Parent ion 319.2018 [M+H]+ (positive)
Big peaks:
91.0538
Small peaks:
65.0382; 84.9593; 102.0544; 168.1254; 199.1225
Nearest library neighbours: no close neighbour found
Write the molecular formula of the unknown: C18H26N2O3
Top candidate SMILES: C1CCN(C(=O)COCc2ccccc2)CCN1C1CCOC1
Substance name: 2-(benzyloxy)-1-[4-(oxolan-3-yl)-1,4-diazepan-1-yl]ethan-1-one
Which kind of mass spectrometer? Orbitrap ID-X
Collision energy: NCE 60%
